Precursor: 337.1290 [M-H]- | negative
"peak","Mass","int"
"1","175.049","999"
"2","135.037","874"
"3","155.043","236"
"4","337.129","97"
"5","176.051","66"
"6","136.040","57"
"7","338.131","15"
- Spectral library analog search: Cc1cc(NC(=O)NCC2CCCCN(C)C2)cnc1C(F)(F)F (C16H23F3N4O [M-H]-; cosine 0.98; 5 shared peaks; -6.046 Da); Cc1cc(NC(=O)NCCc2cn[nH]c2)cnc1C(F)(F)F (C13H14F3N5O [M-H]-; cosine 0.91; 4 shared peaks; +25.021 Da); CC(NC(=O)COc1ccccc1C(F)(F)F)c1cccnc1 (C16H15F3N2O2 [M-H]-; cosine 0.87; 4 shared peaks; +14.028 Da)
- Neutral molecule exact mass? 338.1354
- Possible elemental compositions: C13H27ClN4S2 (-0.9 ppm), C11H23N4O6P (+2.2 ppm), C16H17F3N4O (+2.5 ppm), C10H22ClF3N4O3 (+8.9 ppm); 56 CHNOPSFCl formulas within 10 ppm
- Formula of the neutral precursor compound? C16H17F3N4O
- Main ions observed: 175.049 C7H6F3N2-; 155.043 C7H5F2N2-; 135.037 C7H4FN2-
- Proposed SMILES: Cc1cc(NC(=O)NCCc2cccnc2C)cnc1C(F)(F)F
- Give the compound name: 3-[5-methyl-6-(trifluoromethyl)pyridin-3-yl]-1-[2-(2-methylpyridin-3-yl)ethyl]urea
- Instrument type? Bruker timsTOF Pro 2
- Which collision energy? stepped 20/40/60 eV
- CCS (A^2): 181.4
